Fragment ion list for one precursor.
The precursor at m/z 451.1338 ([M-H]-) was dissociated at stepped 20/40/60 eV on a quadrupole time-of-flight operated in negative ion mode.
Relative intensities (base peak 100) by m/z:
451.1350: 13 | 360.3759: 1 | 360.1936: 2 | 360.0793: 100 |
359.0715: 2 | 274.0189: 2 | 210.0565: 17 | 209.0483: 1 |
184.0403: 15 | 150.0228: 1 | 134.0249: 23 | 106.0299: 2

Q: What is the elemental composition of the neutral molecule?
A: C24H24N2O5S
Q: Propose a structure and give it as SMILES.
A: O=C(Nc1ccc(OCc2ccccc2)cc1)c1cccc(S(=O)(=O)N2CCOCC2)c1
